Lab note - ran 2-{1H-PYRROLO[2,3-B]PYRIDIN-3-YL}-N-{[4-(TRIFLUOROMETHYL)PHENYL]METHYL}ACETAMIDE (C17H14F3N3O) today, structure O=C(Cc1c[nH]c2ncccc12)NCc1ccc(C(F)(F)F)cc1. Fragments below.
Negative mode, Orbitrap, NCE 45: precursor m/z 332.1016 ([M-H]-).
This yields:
131.0605:100[C8H7N2-] 129.0449:37[C8H5N2-] 145.0260:23[C7H4F3-] 117.0449:20[C7H5N2-] 147.0553:12 332.1004:5[C17H13F3N3O-] 41.9979:2[CNO-] 158.0475:2[C9H6N2O-] 173.0345:2
